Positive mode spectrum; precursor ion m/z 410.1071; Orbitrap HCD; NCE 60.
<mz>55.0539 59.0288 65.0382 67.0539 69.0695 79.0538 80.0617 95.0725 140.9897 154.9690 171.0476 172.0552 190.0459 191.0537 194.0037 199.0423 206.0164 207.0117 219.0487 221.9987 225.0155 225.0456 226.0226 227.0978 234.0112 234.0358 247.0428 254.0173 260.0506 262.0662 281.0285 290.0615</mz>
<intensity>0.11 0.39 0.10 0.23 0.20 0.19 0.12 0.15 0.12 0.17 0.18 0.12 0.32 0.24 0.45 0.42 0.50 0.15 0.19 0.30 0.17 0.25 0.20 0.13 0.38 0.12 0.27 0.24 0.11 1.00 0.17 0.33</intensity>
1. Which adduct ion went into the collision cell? [M+H]+
2. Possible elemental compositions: C10H22F2N5O6PS (+0.4 ppm), C19H18ClF2N3O3 (-1.6 ppm), C13H26Cl2FN3O4S (-1.7 ppm), C22H20ClN3OS (-4.2 ppm); 97 CHNOPSFCl formulas within 5 ppm
3. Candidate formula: C19H18ClF2N3O3
4. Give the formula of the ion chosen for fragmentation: C19H19ClF2N3O3+
5. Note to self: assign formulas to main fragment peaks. 226.0226 C11H7ClF2N+; 79.0538 C6H7+; 69.0695 C5H9+; 67.0539 C5H7+; 59.0288 C3H4F+
6. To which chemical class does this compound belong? Quinolines and derivatives / Quinoline carboxylic acids
7. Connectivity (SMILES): NC1CN(c2c(F)cc3c(=O)c(C(=O)O)cn(C4CC4F)c3c2Cl)CC12CC2
8. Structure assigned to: Sitafloxacin
